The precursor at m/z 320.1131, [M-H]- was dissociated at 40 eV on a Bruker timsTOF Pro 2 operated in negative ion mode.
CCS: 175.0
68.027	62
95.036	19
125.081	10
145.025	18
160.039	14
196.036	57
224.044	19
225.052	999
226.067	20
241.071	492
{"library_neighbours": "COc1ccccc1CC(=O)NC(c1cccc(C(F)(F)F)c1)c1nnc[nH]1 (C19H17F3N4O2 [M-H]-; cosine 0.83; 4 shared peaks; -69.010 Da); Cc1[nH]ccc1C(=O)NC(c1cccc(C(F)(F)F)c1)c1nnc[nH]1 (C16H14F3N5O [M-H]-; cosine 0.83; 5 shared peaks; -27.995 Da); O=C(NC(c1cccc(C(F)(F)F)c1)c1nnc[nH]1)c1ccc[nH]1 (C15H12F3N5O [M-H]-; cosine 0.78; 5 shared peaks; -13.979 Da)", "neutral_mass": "321.1201", "formula": "C15H14F3N5", "fragments": "241.071 C10H8F3N4-; 68.027 C2H2N3-", "groups": "secondary amine, benzene ring, trifluoromethyl", "smiles": "FC(F)(F)c1cccc(C(NCc2cc[nH]c2)c2nnc[nH]2)c1"}
